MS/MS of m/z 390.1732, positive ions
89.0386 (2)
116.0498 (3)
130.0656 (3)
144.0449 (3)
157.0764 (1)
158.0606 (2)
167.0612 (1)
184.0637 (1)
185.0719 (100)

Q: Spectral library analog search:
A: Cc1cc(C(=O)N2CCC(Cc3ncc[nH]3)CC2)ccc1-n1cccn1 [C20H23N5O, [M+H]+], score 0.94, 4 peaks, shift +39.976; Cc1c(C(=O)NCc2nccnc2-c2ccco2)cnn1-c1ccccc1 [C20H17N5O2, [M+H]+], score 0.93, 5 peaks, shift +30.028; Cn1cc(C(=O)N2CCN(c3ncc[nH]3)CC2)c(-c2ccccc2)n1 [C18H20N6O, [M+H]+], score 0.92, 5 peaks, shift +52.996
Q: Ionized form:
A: [M+H]+
Q: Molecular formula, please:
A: C22H20FN5O
Q: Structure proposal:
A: Cc1ccn(-c2ccccc2C(=O)NCCc2ccn(-c3ccc(F)cc3)n2)n1
Q: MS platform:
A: Bruker timsTOF Pro 2
Q: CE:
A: stepped 20/40/60 eV
Q: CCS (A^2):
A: 185.2
